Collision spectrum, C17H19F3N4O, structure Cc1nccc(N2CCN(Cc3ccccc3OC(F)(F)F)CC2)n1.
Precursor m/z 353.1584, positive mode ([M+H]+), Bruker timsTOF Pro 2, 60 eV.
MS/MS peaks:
94.053[1.00]
95.060[0.42]
109.045[0.56]
109.077[0.22]
122.072[0.55]
123.079[0.61]
136.087[0.67]
150.103[0.28]
